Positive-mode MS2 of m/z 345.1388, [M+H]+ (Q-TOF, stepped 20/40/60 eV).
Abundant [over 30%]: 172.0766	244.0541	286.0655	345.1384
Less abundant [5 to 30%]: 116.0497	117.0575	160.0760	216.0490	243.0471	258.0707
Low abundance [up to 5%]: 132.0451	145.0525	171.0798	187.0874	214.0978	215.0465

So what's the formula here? C17H20N4O2S
Structure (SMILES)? COc1ccc2c(C)cc3nnc(SCC(=O)NC(C)C)n3c2c1
